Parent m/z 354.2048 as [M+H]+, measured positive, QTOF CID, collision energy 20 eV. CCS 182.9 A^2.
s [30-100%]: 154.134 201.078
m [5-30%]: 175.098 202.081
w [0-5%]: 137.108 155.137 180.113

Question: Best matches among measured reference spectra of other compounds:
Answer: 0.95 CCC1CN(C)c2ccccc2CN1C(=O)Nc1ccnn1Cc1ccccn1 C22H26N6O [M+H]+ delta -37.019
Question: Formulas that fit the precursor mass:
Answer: C15H32NO6P (+2.3 ppm), C18H23N7O (+3.2 ppm), C16H33Cl2N3O (-7.2 ppm), C19H28FNO4 (-7.7 ppm); 35 CHNOPSFCl formulas within 10 ppm
Question: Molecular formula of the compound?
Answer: C18H23N7O
Question: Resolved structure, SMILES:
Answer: Cc1cc(NC(=O)NCCc2c(C)nn(C)c2C)n(-c2ccccn2)n1
Question: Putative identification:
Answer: 3-[3-methyl-1-(pyridin-2-yl)-1H-pyrazol-5-yl]-1-[2-(1,3,5-trimethyl-1H-pyrazol-4-yl)ethyl]urea
